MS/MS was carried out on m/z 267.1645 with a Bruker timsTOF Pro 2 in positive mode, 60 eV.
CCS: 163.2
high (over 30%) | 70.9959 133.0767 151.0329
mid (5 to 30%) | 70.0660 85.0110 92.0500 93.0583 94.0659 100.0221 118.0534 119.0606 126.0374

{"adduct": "[M+H]+", "formula": "C13H22N4S", "smiles": "CN(c1nc(CN2CCC(N)CC2)cs1)C1CC1", "name": "1-({2-[cyclopropyl(methyl)amino]-1,3-thiazol-4-yl}methyl)piperidin-4-amine"}
